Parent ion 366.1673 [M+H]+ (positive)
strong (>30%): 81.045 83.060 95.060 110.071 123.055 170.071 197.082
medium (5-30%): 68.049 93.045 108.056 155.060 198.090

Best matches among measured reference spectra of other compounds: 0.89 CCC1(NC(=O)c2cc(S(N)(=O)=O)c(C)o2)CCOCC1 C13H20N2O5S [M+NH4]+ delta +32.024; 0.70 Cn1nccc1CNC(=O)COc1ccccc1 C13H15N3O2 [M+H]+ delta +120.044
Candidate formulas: C18H19N7O2 (0.0 ppm), C15H28NO7P (-0.9 ppm), C23H21F2NO (+2.5 ppm), C12H25Cl2N9 (-2.7 ppm); 32 CHNOPSFCl formulas within 5 ppm
Top-ranked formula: C18H19N7O2
What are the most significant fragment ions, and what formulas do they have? 110.071 C5H8N3+, 95.060 C5H7N2+, 83.060 C4H7N2+
MS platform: Orbitrap ID-X
Collision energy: NCE 60%
